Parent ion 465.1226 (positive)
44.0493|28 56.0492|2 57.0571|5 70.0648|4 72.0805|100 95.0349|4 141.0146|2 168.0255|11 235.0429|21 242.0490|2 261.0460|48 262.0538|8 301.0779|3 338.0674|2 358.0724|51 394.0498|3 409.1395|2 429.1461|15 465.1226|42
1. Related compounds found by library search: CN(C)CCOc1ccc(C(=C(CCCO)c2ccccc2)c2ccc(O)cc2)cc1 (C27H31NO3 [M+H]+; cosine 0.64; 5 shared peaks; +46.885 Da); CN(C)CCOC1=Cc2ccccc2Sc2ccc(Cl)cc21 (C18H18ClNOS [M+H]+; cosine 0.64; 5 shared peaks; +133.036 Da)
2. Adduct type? [M+H]+
3. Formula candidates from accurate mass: C18H18ClF5N6O (+0.5 ppm), C15H30ClN2O8PS (+0.9 ppm), C15H24N6O7S2 (+1.2 ppm), C17H23Cl2FN6O4 (+2.4 ppm), C14H25ClF3N6O2PS (+3.3 ppm); 187 CHNOPSFCl formulas within 5 ppm
4. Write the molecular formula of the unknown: C18H18ClF5N6O
5. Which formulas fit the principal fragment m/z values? 429.1461 C18H18F5N6O+, 358.0724 C14H9F5N5O+, 262.0538 C11H6F2N5O+, 72.0805 C4H10N+, 70.0648 C4H8N+, 57.0571 C3H7N+, 44.0493 C2H6N+
6. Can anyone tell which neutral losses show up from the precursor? ClH (hydrogen chloride) to 429.1461
7. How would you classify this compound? Diazines / Pyrimidines and pyrimidine derivatives
8. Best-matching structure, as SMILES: C(CCOc1cc(F)c(-c2c(Cl)nc3ncnn3c2NC(C)C(F)(F)F)c(F)c1)NC
9. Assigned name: Cevipabulin
10. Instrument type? Orbitrap ID-X
11. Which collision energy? stepped or merged NCE 20/45/60
